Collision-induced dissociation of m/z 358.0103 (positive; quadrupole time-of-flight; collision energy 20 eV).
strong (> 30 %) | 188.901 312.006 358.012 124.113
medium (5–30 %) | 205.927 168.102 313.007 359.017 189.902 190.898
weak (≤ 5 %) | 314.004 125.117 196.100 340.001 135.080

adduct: [M+H]+
neutral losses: H2O (water) to 340.001, CH2O2 (formic acid (or H2O + CO)) to 312.006
formula: C14H16BrNO3S
smiles: O=C(O)C1CC2CCCCC2N1C(=O)c1sccc1Br
